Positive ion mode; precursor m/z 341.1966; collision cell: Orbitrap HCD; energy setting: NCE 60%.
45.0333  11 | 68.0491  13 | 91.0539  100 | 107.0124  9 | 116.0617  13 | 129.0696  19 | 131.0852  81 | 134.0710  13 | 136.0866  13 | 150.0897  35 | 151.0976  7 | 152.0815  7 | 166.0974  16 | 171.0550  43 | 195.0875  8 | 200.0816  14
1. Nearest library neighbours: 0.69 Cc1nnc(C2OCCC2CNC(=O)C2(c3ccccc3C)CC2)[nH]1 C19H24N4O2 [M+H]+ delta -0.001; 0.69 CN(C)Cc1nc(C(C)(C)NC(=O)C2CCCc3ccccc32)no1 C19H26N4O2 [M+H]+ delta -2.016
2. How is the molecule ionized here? [M+H]+
3. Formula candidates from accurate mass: C19H32OS2 (-0.4 ppm), C19H24N4O2 (-1.8 ppm), C13H30Cl2N6 (-4.6 ppm); 19 CHNOPSFCl formulas within 5 ppm
4. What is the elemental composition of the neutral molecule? C19H24N4O2
5. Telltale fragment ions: 91.0539 = benzyl/tropylium
6. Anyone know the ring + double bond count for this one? 10
7. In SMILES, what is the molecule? COCc1nc2n(n1)CCCC2NC(=O)C(c1ccccc1)C1CC1
